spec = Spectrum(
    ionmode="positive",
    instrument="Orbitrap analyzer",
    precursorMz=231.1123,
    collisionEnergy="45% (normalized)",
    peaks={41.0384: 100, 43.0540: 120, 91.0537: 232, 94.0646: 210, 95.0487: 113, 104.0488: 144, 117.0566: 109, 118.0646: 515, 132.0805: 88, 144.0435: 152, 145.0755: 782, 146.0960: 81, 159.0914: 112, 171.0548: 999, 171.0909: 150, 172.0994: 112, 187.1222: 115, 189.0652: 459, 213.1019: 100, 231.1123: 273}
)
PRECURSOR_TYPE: [M+H]+. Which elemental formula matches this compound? C13H14N2O2. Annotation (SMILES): Cc1cc(C)nn1Cc1ccc(C(=O)O)cc1.
